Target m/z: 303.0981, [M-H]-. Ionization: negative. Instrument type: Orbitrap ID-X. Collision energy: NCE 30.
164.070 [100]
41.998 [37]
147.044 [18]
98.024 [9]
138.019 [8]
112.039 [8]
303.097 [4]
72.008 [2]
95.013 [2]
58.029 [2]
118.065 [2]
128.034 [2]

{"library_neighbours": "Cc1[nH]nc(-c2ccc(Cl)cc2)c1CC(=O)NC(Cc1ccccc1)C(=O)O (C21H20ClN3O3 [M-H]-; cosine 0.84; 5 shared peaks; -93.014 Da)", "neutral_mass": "304.1059", "formula": "C15H16N2O5", "fragments": "164.070 C9H10NO2-; 147.044 C9H7O2-; 138.019 C6H4NO3-; 112.039 C5H6NO2-; 98.024 C4H4NO2-; 41.998 CNO-", "diagnostic_ions": "41.998 = cyanate", "class": "Organic acids and derivatives > Carboxylic acids and derivatives", "smiles": "O=C(CCc1cc(=O)[nH]o1)NC(Cc1ccccc1)C(=O)O", "name": "(2S)-2-[3-(3-hydroxy-1,2-oxazol-5-yl)propanoylamino]-3-phenylpropanoic acid"}
